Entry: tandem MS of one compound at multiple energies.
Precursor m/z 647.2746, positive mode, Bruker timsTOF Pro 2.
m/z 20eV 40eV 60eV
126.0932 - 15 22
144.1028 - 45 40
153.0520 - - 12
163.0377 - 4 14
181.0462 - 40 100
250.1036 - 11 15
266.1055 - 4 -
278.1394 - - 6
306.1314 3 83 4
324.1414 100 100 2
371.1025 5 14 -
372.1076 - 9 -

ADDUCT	[2M+H]+
FORMULA	C17H19F2NO3
SMILES	O=C(O)C(C)CN(C(=O)C1CC1c1cccc(F)c1F)C1CC1
